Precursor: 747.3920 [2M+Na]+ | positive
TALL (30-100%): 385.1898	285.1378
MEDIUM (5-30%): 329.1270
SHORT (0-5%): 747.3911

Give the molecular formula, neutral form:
C20H27FN2O3
Structure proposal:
CC(C)(C)OC(=O)NC1CCCN(C(=O)C2(c3cccc(F)c3)CC2)C1
Proper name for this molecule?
tert-butyl N-[(3R)-1-[1-(3-fluorophenyl)cyclopropanecarbonyl]piperidin-3-yl]carbamate
Instrument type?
Bruker timsTOF Pro 2
CE:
stepped 20/40/60 eV
CCS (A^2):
270.5
